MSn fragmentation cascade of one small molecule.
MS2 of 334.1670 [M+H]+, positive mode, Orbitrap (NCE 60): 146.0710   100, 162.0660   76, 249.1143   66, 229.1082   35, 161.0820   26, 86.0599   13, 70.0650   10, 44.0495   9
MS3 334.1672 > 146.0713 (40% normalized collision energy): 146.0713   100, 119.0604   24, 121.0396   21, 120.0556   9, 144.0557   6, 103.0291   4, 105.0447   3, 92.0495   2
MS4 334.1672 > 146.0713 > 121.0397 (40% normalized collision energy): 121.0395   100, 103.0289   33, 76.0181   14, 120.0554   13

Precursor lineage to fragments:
C16H21FN5O2+ -(C8H13FN2O2)-> C8H8N3+
Empirical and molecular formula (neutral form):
C16H20FN5O2
Resolved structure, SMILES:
CC(=O)N1CCN(c2cc(-c3noc(C(C)(C)F)n3)ccn2)CC1
